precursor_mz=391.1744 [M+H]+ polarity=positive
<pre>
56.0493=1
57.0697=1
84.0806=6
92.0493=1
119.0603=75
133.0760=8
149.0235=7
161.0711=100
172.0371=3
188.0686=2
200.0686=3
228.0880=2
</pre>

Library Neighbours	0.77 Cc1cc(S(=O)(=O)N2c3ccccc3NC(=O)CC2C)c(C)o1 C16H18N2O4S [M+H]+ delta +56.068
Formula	C20H21F3N4O
Class	Organoheterocyclic compounds > Diazinanes > Piperazines
Smiles	O=c1[nH]c2ccccc2n1CCN1CCN(c2cccc(C(F)(F)F)c2)CC1
Name	Flibanserin
Instrument	Orbitrap ID-X
Collision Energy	NCE 60
